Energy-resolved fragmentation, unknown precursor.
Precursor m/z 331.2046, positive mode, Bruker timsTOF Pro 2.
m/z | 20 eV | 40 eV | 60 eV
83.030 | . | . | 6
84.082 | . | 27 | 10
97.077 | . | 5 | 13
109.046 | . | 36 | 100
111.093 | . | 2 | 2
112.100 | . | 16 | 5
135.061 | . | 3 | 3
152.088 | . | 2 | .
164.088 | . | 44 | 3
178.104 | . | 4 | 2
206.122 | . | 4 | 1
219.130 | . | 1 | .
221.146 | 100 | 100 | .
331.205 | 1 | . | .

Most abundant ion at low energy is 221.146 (C13H18FN2+); at high energy it is 109.046 (C7H6F+).
adduct: [M+H]+
fragments: 221.146 C13H18FN2+, 164.088 C10H11FN+, 112.100 C6H12N2+, 109.046 C7H6F+, 97.077 C5H9N2+, 84.082 C5H10N+
formula: C17H23FN6
smiles: CC(c1nnnn1C1CC1)N1CCN(Cc2cccc(F)c2)CC1
